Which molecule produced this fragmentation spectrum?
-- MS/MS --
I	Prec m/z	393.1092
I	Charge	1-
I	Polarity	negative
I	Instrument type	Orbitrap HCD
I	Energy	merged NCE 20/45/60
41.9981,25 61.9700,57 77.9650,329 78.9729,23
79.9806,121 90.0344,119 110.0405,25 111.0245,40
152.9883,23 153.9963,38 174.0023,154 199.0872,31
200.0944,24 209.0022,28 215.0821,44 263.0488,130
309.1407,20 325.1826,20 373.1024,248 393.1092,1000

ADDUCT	[M-H]-
FORMULA	C19H20F2N2O3S
SMILES	NS(=O)(=O)c1cc(C(=O)N2CCCCC2Cc2ccc(F)cc2)ccc1F
